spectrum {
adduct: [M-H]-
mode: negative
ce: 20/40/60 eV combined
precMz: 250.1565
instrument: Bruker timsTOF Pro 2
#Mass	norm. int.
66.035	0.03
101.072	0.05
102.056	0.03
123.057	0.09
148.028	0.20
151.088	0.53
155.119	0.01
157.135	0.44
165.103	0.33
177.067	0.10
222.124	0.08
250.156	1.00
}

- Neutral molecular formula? C13H21N3O2
- What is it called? N-tert-butyl-2-[N-ethyl-1-(1H-pyrrol-2-yl)formamido]acetamide
- Candidate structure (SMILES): CCN(CC(=O)NC(C)(C)C)C(=O)c1ccc[nH]1
